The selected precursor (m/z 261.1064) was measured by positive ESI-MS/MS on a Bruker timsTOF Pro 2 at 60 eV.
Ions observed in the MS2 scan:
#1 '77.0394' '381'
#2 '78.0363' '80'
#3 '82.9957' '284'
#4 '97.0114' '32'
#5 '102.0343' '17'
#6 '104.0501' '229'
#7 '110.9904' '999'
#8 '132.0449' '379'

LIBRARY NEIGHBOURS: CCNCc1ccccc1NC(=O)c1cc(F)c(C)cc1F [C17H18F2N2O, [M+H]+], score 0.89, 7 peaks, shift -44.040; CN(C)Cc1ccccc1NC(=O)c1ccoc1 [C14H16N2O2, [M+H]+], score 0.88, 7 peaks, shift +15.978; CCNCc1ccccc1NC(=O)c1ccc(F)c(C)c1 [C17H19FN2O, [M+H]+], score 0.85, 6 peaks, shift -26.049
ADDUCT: [M+H]+
FORMULA: C14H16N2OS
FRAGMENTS: 132.0449 C8H6NO+, 110.9904 C5H3OS+, 104.0501 C7H6N+, 82.9957 C4H3S+, 77.0394 C6H5+
DIAGNOSTIC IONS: 77.0394 = phenyl
SMILES: CCNCc1ccccc1NC(=O)c1ccsc1
